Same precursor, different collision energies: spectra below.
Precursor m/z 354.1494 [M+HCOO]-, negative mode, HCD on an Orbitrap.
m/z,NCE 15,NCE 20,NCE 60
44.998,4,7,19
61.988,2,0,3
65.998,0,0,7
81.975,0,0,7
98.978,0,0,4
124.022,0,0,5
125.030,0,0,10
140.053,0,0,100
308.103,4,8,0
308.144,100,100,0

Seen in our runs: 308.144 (C15H22N3O2S-) tops the low-energy scan, 140.053 (C7H10NS-) tops the high-energy scan.
FORMULA: C15H23N3O2S
SMILES: CC(C)(C)c1csc(C(C)NC(=O)C2CCCC(=O)N2)n1
